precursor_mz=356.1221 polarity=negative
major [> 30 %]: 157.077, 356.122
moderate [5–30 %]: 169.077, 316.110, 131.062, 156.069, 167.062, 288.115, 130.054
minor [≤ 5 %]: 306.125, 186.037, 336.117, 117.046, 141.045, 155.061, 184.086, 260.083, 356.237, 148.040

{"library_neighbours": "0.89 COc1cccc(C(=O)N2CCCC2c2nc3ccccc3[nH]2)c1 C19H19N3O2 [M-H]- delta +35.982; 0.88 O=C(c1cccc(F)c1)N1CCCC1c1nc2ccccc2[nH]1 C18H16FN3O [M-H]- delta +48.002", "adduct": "[M-H]-", "formula": "C19H17F2N3O2", "precursor_ion": "C19H16F2N3O2-", "fragments": "316.110 C19H14N3O2-; 169.077 C11H9N2-; 157.077 C10H9N2-", "groups": "amide; benzene ring; pyrrolidine; imidazole", "smiles": "O=C(c1cccc(OC(F)F)c1)N1CCCC1c1nc2ccccc2[nH]1", "instrument": "Bruker timsTOF Pro 2", "collision_energy": "stepped 20/40/60 eV", "ccs": "177.3"}
